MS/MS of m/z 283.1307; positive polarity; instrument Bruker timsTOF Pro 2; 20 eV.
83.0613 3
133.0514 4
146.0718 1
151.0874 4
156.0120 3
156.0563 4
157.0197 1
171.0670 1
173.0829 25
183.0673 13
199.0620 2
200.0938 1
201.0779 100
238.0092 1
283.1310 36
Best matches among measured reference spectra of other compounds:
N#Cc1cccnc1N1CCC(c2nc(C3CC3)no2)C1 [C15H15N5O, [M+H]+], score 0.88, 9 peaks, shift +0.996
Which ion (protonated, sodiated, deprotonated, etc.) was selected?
[M+H]+
Formula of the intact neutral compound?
C14H14N6O
Structure, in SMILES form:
N#Cc1nccnc1N1CCC(c2nc(C3CC3)no2)C1
